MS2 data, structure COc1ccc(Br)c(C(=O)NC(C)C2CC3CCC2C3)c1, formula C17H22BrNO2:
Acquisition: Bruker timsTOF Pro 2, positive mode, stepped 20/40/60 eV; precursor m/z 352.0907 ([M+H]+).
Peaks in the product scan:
major, >30%: [229.982 [C8H9BrNO2+]; 352.091 [C17H23BrNO2+]]
moderate, 5-30%: [81.071 [C6H9+]; 108.057 [C7H8O+]; 123.117 [C9H15+]; 171.952 [C6H5BrO+]; 186.976 [C7H8BrO+]; 212.955 [C8H6BrO2+]]
minor, <5%: [78.047 [C6H6+]; 79.055 [C6H7+]; 135.045 [C8H7O2+]; 184.961 [C7H6BrO+]]
